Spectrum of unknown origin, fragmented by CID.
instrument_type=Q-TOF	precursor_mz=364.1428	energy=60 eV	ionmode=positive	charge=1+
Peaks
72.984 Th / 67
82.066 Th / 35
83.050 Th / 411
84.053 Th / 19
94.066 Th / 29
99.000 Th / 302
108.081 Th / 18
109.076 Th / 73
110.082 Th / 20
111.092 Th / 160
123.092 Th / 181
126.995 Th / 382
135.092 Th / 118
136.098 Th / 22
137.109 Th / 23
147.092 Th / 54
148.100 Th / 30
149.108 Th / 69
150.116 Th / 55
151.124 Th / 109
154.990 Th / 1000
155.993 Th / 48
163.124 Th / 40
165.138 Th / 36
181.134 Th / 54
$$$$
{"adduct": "[M+H]+", "precursor_ion": "C18H23ClN3O3+", "formula": "C18H22ClN3O3", "rdbe": "9", "smiles": "Clc1ccc(O)cc1C(=O)NCC1CCOC1c1c(C)nn(C)c1C"}
